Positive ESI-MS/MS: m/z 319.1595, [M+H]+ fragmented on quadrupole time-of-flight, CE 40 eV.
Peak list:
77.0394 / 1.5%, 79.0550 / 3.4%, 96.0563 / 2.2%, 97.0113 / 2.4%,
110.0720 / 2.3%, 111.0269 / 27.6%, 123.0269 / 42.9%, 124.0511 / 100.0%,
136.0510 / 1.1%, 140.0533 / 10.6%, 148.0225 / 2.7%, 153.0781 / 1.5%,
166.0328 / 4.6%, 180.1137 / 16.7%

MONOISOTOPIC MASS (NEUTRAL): 318.1514
Molecular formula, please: C16H22N4OS
Best-matching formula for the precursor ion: C16H23N4OS+
Q: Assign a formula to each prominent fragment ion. 124.0511 C5H6N3O+, 123.0269 C7H7S+, 111.0269 C6H7S+
2D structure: CCC(C)n1nc(NC(=O)N2CCc3sccc3C2)cc1C
Best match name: N-[1-(butan-2-yl)-5-methyl-1H-pyrazol-3-yl]-4H,5H,6H,7H-thieno[3,2-c]pyridine-5-carboxamide
